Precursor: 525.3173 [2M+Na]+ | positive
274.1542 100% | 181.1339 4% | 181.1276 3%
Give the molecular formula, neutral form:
C13H21N3O2
Proposed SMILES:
COC1CC(CN(C)C(=O)c2ccc[nH]2)N(C)C1
MS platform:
Bruker timsTOF Pro 2
Collision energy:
20/40/60 eV combined
Collision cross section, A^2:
215.5
